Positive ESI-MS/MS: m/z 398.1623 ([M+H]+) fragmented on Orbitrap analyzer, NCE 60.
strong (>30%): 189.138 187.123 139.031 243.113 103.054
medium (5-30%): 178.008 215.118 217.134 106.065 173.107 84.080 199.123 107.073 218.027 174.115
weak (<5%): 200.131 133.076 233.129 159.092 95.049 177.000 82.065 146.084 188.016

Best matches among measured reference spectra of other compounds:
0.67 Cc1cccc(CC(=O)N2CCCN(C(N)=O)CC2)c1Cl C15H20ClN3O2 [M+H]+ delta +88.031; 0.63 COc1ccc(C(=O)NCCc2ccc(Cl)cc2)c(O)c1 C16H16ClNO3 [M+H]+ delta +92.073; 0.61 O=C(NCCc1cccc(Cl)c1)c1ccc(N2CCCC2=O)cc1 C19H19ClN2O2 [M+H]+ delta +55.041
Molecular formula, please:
C22H24ClN3O2
Q: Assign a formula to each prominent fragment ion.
243.113 C14H15N2O2+; 217.134 C13H17N2O+; 215.118 C13H15N2O+; 189.138 C12H17N2+; 187.123 C12H15N2+; 139.031 C8H8Cl+; 106.065 C7H8N+; 103.054 C8H7+
Compound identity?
N-[2-(4-CHLOROPHENYL)ETHYL]-5-METHYL-6-OXO-5H,6H,6AH,7H,8H,9H,10H-PYRIDO[1,2-A]QUINOXALINE-3-CARBOXAMIDE
Inferred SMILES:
CN1C(=O)C2CCCCN2c2ccc(C(=O)NCCc3ccc(Cl)cc3)cc21
